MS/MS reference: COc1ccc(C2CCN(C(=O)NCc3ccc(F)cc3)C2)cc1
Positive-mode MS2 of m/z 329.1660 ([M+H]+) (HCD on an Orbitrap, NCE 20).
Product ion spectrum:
```
Peak: 109.0448, Intensity: 0.09
Peak: 135.0440, Intensity: 0.06
Peak: 161.0961, Intensity: 0.11
Peak: 176.1072, Intensity: 0.02
Peak: 178.1227, Intensity: 0.41
Peak: 190.0896, Intensity: 0.11
Peak: 204.1021, Intensity: 0.26
Peak: 329.1659, Intensity: 1.00
```
